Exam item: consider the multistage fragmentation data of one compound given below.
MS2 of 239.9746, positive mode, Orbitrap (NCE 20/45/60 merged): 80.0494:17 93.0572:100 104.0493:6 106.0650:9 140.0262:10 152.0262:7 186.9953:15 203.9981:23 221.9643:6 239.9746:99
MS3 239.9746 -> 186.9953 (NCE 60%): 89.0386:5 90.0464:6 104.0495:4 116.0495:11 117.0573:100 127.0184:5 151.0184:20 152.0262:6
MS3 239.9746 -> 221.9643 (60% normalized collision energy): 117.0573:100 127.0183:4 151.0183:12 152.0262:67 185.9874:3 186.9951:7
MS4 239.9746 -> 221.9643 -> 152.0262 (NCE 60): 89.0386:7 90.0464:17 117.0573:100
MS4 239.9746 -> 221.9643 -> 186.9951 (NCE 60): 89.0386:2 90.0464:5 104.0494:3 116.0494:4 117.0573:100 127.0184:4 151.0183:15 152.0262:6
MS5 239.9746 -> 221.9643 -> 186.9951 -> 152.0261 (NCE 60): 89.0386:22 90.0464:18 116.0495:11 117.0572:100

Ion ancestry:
C8H9Cl3NO+ -(ClH2O)-> C8H7Cl2N+
C8H9Cl3NO+ -(H2O)-> C8H7Cl3N+ -(Cl2)-> C8H7ClN+
C8H9Cl3NO+ -(H2O)-> C8H7Cl3N+ -(Cl)-> C8H7Cl2N+ -(Cl)-> C8H7ClN+
{"adduct": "[M+H]+", "formula": "C8H8Cl3NO", "smiles": "OC(Cc1ccncc1)C(Cl)(Cl)Cl", "name": "PETCM"}
